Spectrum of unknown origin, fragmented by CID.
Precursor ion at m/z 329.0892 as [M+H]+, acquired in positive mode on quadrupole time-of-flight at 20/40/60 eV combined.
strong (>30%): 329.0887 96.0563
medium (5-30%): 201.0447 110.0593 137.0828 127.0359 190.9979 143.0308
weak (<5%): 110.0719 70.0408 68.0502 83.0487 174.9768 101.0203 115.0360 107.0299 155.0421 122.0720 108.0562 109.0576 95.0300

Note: [M+H]+ assumed; M = 329.0892 - 1.0073 = 328.0819 Da.
Elemental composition C13H14F2N4O2S (+4.2 ppm, RDBE 8), picked from 80 formulas within 10 ppm.
Can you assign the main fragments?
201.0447 C6H9N4O2S+, loss of C7H6F2
190.9979 C7H5F2O2S+, loss of C6H10N4
127.0359 C7H5F2+, loss of C6H10N4O2S
70.0408 C2H4N3+, loss of C11H11F2NO2S
68.0502 C4H6N+, loss of C9H9F2N3O2S
Which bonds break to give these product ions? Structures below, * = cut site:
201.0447 *S(=O)(=O)N1CCC(c2nnc[nH]2)C1
190.9979 *S(=O)(=O)c1cc(C)c(F)cc1F
127.0359 *c1cc(C)c(F)cc1F
70.0408 *c1nnc[nH]1
What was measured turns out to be Cc1cc(S(=O)(=O)N2CCC(c3nnc[nH]3)C2)c(F)cc1F, i.e. C13H14F2N4O2S.
